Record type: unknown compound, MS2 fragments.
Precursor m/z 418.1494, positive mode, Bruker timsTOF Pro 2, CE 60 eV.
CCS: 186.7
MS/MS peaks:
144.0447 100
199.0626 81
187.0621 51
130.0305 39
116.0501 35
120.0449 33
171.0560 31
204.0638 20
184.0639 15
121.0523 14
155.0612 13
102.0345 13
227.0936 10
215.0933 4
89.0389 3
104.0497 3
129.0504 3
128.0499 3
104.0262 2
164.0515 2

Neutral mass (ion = [M+H]+): 418.1494 - 1.0073 = 417.1421 Da.
Within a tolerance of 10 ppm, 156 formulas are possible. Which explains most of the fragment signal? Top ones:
C19H25F2NO5S -0.1 ppm, 100%
C17H19F4N5O3 -0.7 ppm, 100%
C16H20N9O3P -1.3 ppm, 100%
C17H20ClN9O2 -1.7 ppm, 100%
C20H18F3N5O2 +2.1 ppm, 100%
Candidates C20H18F3N5O2 and C17H19F4N5O3 explain the spectrum equally; C20H18F3N5O2 is correct (+2.1 ppm, RDBE 13).
Annotated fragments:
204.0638 C9H9F3NO+, loss of C11H10N4O
120.0449 C7H6NO+, loss of C13H13F3N4O
89.0389 C7H5+, loss of C13H14F3N5O2
Note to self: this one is CCn1c(=O)c2ccccc2n2c(CNc3ccccc3OCC(F)(F)F)nnc12, C20H18F3N5O2.
